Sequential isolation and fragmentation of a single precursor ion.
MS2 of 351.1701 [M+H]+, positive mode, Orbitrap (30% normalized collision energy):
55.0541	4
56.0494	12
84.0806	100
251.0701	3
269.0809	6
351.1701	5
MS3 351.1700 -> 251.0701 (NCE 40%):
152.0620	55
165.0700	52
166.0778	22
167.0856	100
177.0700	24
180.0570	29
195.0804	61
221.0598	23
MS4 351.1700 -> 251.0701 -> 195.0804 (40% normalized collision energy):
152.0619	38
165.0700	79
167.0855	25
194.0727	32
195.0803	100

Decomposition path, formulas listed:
C21H23N2O3+ -(C5H12N2)-> C16H11O3+ -(C2O2)-> C14H11O+
formula: C21H22N2O3
name: 7-(2-methoxyphenyl)-N-(piperidin-4-yl)-1-benzofuran-2-carboxamide
smiles: COc1ccccc1-c1cccc2cc(C(=O)NC3CCNCC3)oc12
